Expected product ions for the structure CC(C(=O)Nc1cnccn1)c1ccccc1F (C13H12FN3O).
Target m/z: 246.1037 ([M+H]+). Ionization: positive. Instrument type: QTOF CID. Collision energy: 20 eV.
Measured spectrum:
mz: [246.104, 123.061, 97.040, 96.056]
ab: [988, 106, 32, 999]
annotation: ["C13H13FN3O+", "C8H8F+", null, "C4H6N3+"]
